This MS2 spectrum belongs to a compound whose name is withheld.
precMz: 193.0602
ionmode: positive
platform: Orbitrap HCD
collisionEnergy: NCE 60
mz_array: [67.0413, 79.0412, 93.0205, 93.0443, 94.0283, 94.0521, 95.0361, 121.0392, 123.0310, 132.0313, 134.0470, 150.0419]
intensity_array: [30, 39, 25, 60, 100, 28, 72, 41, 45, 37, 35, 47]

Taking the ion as [M+H]+, the neutral mass is 193.0602 - 1.0073 = 192.0529 Da.
Filtering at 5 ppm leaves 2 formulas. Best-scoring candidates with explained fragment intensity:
C7H10F2N2S -1.8 ppm, 28%
C9H8N2O3 -3.0 ppm, 100%
m/z 150.0419 fits C9H8N2O3 (as C7H6N2O2+) and rules out C7H10F2N2S.
Result: C9H8N2O3 explains the most MS/MS signal at -3.0 ppm, RDBE 7.
Peak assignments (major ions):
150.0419 C7H6N2O2+, loss of C2H3O
134.0470 C7H6N2O+, loss of C2H3O2
132.0313 C7H4N2O+, loss of C2H5O2
Bond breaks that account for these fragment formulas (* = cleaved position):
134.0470 *Oc1cccc2c(*)cnn12
132.0313 *Oc1cccc2c(*)cnn12
The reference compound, COc1cccc2c(C(=O)O)cnn12, has the formula C9H8N2O3.
